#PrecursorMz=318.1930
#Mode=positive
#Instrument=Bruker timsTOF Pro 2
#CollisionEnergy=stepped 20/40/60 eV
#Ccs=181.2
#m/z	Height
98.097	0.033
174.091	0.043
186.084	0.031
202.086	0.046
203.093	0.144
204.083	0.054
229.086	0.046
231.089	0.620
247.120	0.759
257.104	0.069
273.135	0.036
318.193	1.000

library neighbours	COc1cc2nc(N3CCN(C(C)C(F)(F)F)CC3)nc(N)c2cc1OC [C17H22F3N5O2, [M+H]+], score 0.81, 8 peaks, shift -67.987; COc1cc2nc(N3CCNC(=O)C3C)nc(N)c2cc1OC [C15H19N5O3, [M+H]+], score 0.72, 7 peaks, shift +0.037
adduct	[M+H]+
formula	C16H23N5O2
fragments	257.104 C13H13N4O2+, 247.120 C12H15N4O2+, 231.089 C11H11N4O2+, 229.086 C12H11N3O2+, 203.093 C10H11N4O+
smiles	CCN1CCN(c2nc(N)c3cc(OC)c(OC)cc3n2)CC1
